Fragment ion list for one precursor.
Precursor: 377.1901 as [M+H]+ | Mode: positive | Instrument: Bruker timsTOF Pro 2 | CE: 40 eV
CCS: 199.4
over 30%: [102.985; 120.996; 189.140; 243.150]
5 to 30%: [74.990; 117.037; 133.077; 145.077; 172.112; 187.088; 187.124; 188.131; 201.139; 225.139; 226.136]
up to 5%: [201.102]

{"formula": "C20H28N2O3S", "groups": "amide; sulfone; benzene ring; indole", "smiles": "C1(S(=O)(=O)CCC(=O)Nc2ccc3c(ccn3CC(C)C)c2)CCCC1", "name": "3-(cyclopentanesulfonyl)-N-[1-(2-methylpropyl)-1H-indol-5-yl]propanamide"}
